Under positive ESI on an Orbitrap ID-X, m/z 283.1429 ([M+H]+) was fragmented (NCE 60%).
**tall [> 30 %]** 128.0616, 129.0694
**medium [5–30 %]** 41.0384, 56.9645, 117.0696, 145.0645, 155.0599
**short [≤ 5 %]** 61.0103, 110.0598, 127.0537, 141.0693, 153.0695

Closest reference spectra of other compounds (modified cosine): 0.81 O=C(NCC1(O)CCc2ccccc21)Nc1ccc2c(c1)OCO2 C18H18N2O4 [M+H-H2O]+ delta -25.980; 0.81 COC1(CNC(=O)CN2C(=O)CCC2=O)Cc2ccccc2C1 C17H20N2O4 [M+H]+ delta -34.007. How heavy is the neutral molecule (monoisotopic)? 282.1368. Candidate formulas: C12H19ClN6 (-1.2 ppm), C7H16F2N8O2 (-2.9 ppm), C17H18N2O2 (-4.3 ppm), C15H17F3N2 (+4.4 ppm), C8H20FN6O2P (-4.7 ppm); 12 CHNOPSFCl formulas within 5 ppm. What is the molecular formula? C17H18N2O2. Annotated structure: O=C(NC1C2Cc3ccccc3C21)C1CC(C2CC2)=NO1.
